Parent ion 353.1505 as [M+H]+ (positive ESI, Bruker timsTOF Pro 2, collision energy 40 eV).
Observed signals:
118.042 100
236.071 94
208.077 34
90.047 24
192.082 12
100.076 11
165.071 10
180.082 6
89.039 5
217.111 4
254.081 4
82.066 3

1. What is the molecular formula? C20H20N2O4
2. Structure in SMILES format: N#Cc1ccccc1OCc1cccc(C(=O)N2CC(O)CC2CO)c1
